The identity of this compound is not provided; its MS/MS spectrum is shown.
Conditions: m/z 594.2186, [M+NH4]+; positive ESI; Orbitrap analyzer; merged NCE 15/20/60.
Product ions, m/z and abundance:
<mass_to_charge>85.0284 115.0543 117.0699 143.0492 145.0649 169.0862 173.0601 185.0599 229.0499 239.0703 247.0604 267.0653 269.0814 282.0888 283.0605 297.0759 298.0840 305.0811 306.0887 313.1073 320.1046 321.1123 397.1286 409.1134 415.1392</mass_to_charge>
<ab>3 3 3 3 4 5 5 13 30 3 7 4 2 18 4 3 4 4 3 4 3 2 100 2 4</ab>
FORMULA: C28H32O13
CLASS: Podophyllotoxins
SMILES: COc1cc(C2c3cc4c(cc3C(OC3OC(CO)C(O)C(O)C3O)C3COC(=O)C23)OCO4)cc(OC)c1OC
NAME: Podophyllotoxin 4-O-glucoside
REPORTED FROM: Sinopodophyllum hexandrum, Linum flavum, Linum catharticum, Linum cariense
